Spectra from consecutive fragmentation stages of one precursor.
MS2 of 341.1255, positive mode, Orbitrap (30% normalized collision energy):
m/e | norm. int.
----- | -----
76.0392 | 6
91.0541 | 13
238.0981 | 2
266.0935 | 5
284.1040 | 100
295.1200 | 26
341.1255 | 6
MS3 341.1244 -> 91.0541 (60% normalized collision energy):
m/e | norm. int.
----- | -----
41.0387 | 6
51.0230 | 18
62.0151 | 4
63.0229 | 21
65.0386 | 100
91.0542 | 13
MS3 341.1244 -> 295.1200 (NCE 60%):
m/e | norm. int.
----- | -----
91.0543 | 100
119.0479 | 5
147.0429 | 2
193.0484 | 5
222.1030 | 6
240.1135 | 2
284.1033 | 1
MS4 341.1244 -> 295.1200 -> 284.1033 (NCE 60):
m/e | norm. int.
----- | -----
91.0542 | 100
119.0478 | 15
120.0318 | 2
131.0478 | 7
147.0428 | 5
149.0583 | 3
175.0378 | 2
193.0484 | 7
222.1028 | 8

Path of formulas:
C17H17N4O4+ -(C10H10N4O4)-> C7H7+
C17H17N4O4+ -(CH2O2)-> C16H15N4O2+
So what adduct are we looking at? [M+H]+
Proposed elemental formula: C17H16N4O4
Propose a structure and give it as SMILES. O=C(O)CNC(=O)c1c(=O)cc(CCc2ccccc2)n2[nH]cnc12
What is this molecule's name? Enarodustat
